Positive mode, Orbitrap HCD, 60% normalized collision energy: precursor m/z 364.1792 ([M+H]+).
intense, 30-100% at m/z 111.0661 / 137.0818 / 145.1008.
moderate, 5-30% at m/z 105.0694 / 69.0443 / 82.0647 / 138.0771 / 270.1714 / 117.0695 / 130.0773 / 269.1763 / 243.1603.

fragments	145.1008 C11H13+; 137.0818 C6H9N4+; 111.0661 C4H7N4+
formula	C17H25N5O2S
rdbe	8
groups	aniline nitrogen; sulfonamide; benzene ring; pyrrolidine
smiles	c1cc(C2CCN(c3nnc(C(C)NS(C)(=O)=O)n3C)C2)ccc1C
